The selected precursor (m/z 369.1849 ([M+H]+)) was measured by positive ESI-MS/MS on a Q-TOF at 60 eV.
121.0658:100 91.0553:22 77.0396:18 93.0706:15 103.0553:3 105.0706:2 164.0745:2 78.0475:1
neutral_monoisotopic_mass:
368.1770
Which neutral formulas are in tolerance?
C18H28N2O4S (+1.8 ppm), C15H26F6O3 (-2.7 ppm), C16H27F3N2O2S (+8.4 ppm), C21H22F2N4 (-9.9 ppm); 66 CHNOPSFCl formulas within 10 ppm
Determine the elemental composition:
C18H28N2O4S
Detected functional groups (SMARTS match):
sulfone, urea, benzene ring
Putative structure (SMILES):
Cc1ccc(CNC(=O)NC2CCC(C)S(=O)(=O)C2)c(OC(C)C)c1
Exam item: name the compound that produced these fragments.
1-(6-methyl-1,1-dioxo-1lambda6-thian-3-yl)-3-{[4-methyl-2-(propan-2-yloxy)phenyl]methyl}urea
